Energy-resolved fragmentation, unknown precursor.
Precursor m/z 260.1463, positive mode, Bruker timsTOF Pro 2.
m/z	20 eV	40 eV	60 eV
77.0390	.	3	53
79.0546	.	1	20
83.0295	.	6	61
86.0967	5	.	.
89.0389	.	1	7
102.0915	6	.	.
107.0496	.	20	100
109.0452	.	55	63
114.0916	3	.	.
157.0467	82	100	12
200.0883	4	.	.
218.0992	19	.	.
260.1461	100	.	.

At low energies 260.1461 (C13H20F2NO2+) dominates the spectrum; 107.0496 (C7H7O+) does so at high energies.
{"adduct": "[M+H]+", "formula": "C13H19F2NO2", "smiles": "CC(C)N(CCO)Cc1cccc(OC(F)F)c1"}
